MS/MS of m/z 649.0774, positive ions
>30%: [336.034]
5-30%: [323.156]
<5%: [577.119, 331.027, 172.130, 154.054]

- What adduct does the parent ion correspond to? [2M+Na]+
- Calculate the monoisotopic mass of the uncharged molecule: 313.0442
- Give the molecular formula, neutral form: C13H15NO4S2
- In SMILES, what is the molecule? CCN(C(C)C(=O)O)S(=O)(=O)c1csc2ccccc12
- Instrument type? Bruker timsTOF Pro 2
- Energy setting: 20/40/60 eV combined
- Collision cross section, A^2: 243.2
